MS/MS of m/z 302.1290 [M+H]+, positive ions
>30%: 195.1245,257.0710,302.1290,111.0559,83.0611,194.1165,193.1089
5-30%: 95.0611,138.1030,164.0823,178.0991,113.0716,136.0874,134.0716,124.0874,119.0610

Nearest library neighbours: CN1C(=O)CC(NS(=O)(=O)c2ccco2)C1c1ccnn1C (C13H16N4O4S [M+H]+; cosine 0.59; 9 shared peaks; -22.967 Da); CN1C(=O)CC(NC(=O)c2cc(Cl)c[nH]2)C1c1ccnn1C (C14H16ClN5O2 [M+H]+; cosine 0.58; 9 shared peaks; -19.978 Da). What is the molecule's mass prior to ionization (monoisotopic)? 301.1209. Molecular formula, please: C11H19N5O3S. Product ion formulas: 257.0710 C9H13N4O3S+; 195.1245 C9H15N4O+; 193.1089 C9H13N4O+; 111.0559 C5H7N2O+; 83.0611 C4H7N2+. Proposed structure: CCNS(=O)(=O)NC1CC(=O)N(C)C1c1ccnn1C. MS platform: Bruker timsTOF Pro 2. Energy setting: 20/40/60 eV combined. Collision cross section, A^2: 169.1.
